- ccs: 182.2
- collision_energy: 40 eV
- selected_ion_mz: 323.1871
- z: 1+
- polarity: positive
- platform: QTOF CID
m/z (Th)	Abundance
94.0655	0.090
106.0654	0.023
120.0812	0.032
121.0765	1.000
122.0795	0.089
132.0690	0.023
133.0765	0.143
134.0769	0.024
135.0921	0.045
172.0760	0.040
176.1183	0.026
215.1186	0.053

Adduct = [M+H]+
Precursor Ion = C19H23N4O+
Fragments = 215.1186 C13H15N2O+; 135.0921 C8H11N2+; 133.0765 C8H9N2+; 121.0765 C7H9N2+; 94.0655 C6H8N+
Formula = C19H22N4O
Rdbe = 11
Smiles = Cc1ccc(N2CCC(N3CCc4nccc(N)c4C3)C2=O)cc1
Name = 3-(4-amino-5,6,7,8-tetrahydro-1,6-naphthyridin-6-yl)-1-(4-methylphenyl)pyrrolidin-2-one
